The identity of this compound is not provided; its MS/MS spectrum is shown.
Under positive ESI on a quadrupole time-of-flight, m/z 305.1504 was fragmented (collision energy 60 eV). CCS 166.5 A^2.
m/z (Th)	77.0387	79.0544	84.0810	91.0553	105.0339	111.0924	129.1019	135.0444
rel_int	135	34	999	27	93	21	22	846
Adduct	[M+H]+
Precursor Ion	C16H21N2O4+
Diagnostic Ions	135.0444 = methylenedioxybenzyl or methoxybenzoyl, 91.0553 = benzyl/tropylium, 77.0387 = phenyl
Formula	C16H20N2O4
Rdbe	8
Smiles	O=C(CCc1ccc2c(c1)OCO2)NC1CCCCNC1=O
Name	3-(1,3-dioxaindan-5-yl)-N-(2-oxoazepan-3-yl)propanamide
